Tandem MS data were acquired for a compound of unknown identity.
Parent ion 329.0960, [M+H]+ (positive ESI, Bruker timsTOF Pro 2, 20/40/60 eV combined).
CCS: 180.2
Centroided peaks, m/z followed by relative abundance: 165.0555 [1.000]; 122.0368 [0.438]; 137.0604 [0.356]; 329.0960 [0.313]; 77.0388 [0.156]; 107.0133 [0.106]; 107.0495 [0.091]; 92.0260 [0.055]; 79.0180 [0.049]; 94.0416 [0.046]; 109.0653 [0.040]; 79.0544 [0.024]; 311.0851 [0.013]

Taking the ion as [M+H]+, the neutral mass is 329.0960 - 1.0073 = 328.0887 Da.
The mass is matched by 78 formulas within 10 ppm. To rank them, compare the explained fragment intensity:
C10H16N8OS2 -0.4 ppm, 100%
C17H16N2O3S +1.7 ppm, 100%
C12H11F3N6O2 -2.5 ppm, 100%
Fragment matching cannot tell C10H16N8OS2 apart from C17H16N2O3S; the correct formula is C17H16N2O3S (+1.7 ppm, RDBE 11).
Breaking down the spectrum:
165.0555 C9H9O3+, loss of C8H8N2S
137.0604 C8H9O2+, loss of C9H8N2OS
122.0368 C7H6O2+, loss of C10H11N2OS
107.0495 C7H7O+, loss of C10H10N2O2S
94.0416 C6H6O+, loss of C11H11N2O2S
92.0260 C6H4O+, loss of C11H13N2O2S
77.0388 C6H5+, loss of C11H12N2O3S; phenyl
Rough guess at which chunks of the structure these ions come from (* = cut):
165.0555 *C(=O)c1cc(OC)cc(OC)c1
137.0604 *c1cc(OC)cc(OC)c1
The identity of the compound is COc1cc(OC)cc(C(=O)Nc2nc3ccc(C)cc3s2)c1, formula C17H16N2O3S.
